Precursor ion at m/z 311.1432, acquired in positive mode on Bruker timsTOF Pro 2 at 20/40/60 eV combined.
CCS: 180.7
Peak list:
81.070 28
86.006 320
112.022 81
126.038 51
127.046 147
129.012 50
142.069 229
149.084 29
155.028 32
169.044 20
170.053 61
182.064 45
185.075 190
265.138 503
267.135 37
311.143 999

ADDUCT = [M+H]+
FORMULA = C15H22N2O3S
SMILES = CC(C)(C)c1ncc(C(=O)NC2(C(=O)O)CCCCC2)s1
